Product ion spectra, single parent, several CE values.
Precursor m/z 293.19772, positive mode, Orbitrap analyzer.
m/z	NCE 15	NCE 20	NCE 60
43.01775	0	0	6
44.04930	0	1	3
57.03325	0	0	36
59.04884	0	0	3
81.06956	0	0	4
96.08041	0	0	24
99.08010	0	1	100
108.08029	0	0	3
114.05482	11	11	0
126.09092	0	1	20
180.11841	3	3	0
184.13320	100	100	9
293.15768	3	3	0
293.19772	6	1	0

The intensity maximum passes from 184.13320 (C10H18NO2+) at low energy to 99.08010 (C6H11O+) at high energy.
Q: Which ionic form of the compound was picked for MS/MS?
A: [M+H]+
Q: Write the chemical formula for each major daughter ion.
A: 184.13320 C10H18NO2+; 126.09092 C7H12NO+; 114.05482 C5H8NO2+; 99.08010 C6H11O+; 96.08041 C6H10N+; 57.03325 C3H5O+
Q: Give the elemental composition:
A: C15H24N4O2
Q: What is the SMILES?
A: CC(Cn1cc(C2CC2)nn1)NC(=O)C1(C)CCCOC1
